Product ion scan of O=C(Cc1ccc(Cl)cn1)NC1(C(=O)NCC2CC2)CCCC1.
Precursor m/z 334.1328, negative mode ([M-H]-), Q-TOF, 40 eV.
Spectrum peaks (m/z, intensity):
[126.0118, 66] [C6H5ClN-]
[164.1071, 9] [C10H14NO-]
[181.1349, 100] [C10H17N2O-]
[207.1148, 37] [C11H15N2O2-]
